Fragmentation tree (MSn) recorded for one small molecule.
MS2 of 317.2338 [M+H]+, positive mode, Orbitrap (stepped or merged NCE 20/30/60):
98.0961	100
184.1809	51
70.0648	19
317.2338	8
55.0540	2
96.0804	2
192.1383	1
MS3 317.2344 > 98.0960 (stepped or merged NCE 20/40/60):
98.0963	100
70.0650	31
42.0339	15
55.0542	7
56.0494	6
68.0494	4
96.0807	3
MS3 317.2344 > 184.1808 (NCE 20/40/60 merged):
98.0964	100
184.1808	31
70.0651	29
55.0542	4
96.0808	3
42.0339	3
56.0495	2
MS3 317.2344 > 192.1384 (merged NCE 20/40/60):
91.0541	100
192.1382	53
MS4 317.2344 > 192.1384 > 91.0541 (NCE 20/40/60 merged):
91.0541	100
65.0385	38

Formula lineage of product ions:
C18H29N4O+ -(C12H17N3O)-> C6H12N+
C18H29N4O+ -(C8H7NO)-> C10H22N3+
formula	C18H28N4O
smiles	C1CN(C2CCCN(C)C2)CCN1C(=O)NCc1ccccc1
